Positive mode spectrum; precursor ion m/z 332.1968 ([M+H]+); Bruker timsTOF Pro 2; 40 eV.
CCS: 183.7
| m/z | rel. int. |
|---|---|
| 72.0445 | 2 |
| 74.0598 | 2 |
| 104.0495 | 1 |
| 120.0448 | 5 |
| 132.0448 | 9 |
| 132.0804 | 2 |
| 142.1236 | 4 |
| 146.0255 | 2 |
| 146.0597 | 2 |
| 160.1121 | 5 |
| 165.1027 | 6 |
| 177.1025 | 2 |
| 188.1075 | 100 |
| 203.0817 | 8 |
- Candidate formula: C18H25N3O3
- What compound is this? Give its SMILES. COC1CC(C(N)=O)N(C(=O)c2ccc(N3CCCCC3)cc2)C1
